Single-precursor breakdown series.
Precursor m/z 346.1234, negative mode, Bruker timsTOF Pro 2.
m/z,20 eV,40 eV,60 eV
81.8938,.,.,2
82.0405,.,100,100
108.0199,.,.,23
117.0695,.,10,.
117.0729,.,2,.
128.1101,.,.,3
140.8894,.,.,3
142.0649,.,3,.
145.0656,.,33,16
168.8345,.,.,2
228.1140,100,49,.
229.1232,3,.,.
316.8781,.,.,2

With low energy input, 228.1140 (C13H14N3O-) is the prominent product ion; with high energy input, 82.0405 (C3H4N3-) is.
Which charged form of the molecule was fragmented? [M-H]-. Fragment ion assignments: 228.1140 C13H14N3O-; 145.0656 C10H9O-; 117.0695 C9H9-; 108.0199 C4H2N3O-; 82.0405 C3H4N3-. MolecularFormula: C17H21N3O3S. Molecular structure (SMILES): Cc1cccc(CCC(=O)Nc2ccnn2C2CCS(=O)(=O)C2)c1. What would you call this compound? N-[1-(1,1-dioxo-1lambda6-thiolan-3-yl)-1H-pyrazol-5-yl]-3-(3-methylphenyl)propanamide.
